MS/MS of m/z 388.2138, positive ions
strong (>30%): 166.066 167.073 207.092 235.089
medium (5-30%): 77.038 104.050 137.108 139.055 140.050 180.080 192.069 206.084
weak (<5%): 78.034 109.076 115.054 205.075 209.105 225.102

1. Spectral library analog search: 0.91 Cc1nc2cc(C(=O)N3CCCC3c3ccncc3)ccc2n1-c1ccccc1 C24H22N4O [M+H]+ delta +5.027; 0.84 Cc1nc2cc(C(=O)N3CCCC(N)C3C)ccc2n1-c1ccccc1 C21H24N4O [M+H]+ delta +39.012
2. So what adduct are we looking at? [M+H]+
3. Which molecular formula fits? C23H25N5O
4. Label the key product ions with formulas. 235.089 C15H11N2O+; 207.092 C14H11N2+; 104.050 C7H6N+
5. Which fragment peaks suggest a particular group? 77.038 = phenyl
6. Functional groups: amide, benzene ring, imidazole, pyrazole
7. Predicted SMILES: Cc1cc(C)n(CCCNC(=O)c2ccc3c(c2)nc(C)n3-c2ccccc2)n1
8. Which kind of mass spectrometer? Bruker timsTOF Pro 2
9. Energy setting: 60 eV
10. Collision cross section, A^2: 205.3
